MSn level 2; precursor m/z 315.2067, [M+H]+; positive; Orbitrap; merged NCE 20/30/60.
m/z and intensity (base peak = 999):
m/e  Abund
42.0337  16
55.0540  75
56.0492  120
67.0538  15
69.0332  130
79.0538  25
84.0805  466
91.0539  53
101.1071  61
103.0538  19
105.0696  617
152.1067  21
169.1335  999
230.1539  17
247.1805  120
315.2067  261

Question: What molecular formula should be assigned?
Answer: C19H26N2O2
Question: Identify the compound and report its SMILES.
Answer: C(C)(CC(=O)N1CCC(NC(=O)C2CC2)CC1)c1ccccc1
